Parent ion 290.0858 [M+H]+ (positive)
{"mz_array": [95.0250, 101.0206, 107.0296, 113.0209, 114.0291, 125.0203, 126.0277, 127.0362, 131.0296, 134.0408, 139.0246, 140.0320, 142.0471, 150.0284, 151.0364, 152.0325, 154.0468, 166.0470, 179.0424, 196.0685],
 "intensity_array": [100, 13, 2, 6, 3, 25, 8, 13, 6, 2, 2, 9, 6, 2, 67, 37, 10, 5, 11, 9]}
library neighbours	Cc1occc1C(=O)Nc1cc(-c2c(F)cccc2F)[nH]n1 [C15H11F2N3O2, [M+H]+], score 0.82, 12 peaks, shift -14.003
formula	C13H9F2N5O
fragments	196.0685 C9H8F2N3+; 179.0424 C9H5F2N2+; 95.0250 C4H3N2O+
smiles	O=C(Nc1cc(-c2cccc(F)c2F)n[nH]1)c1cc[nH]n1
instrument	Bruker timsTOF Pro 2
collision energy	60 eV
ccs	161.6
